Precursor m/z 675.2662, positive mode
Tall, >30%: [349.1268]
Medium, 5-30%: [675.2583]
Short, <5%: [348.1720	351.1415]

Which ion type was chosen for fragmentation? [2M+Na]+
Which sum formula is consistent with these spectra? C17H18N4O3
What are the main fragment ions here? 349.1268 C17H18N4NaO3+
Index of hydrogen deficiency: 11
Which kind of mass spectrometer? Bruker timsTOF Pro 2
Which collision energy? 20 eV
Collision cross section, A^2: 248.0
